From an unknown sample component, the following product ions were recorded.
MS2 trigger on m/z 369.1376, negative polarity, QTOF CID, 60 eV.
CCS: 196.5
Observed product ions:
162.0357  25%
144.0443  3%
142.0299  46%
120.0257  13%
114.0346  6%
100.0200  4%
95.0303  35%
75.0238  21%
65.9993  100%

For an [M-H]- ion, the uncharged species has mass 369.1376 + 1.0073 = 370.1449 Da.
88 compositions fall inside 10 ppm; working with C19H19FN4O3 (+2.0 ppm; RDBE 12).
Reading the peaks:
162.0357 C9H5FNO-, loss of C10H13N3O2
142.0299 C9H4NO-, loss of C10H14FN3O2
114.0346 C8H4N-, loss of C11H14FN3O3
95.0303 C6H4F-, loss of C13H14N4O3
75.0238 C6H3-, loss of C13H15FN4O3
The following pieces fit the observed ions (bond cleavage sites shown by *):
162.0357 *c1cc(-c2ccccc2F)on1
142.0299 *c1cc(-c2ccccc2*)on1
95.0303 *c1ccccc1F
75.0238 *c1ccccc1*
Note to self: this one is CC1Cc2c(C(=O)NCc3cc(-c4ccccc4F)on3)n[nH]c2C(C)O1, C19H19FN4O3.
